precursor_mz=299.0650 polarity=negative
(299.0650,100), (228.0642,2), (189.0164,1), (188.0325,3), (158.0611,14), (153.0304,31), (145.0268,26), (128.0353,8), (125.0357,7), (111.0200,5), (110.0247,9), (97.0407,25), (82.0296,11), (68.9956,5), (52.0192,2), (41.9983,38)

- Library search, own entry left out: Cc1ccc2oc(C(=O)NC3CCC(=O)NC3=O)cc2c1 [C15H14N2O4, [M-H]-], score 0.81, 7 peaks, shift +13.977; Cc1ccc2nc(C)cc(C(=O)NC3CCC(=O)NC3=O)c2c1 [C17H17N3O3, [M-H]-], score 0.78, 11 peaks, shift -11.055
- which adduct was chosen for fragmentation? [M-H]-
- Theoretical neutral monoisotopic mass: 300.0722
- What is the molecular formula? C13H11F3N2O3
- Top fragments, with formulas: 158.0611 C10H8NO-, 153.0304 C6H5N2O3-, 145.0268 C7H4F3-, 125.0357 C5H5N2O2-, 110.0247 C5H4NO2-, 97.0407 C4H5N2O-, 82.0296 C4H4NO-, 41.9983 CNO-
- What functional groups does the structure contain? amide; imide; benzene ring; trifluoromethyl
- Annotated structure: O=C1CCC(NC(=O)c2ccccc2C(F)(F)F)C(=O)N1
- Instrument: Orbitrap ID-X, MSn scans merged into one pseudo-MS2
- Collision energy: stepped or merged NCE 20/30/40/60
